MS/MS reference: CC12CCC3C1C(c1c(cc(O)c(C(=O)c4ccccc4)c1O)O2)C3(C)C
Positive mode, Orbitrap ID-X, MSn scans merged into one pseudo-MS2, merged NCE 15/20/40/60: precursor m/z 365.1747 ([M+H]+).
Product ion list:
55.018 : 4; 77.039 : 9; 79.054 : 7; 81.070 : 48; 95.049 : 5; 105.033 : 43; 165.018 : 49; 179.034 : 5; 198.068 : 3; 207.065 : 56; 213.091 : 5; 243.065 : 7; 285.112 : 100; 365.175 : 6
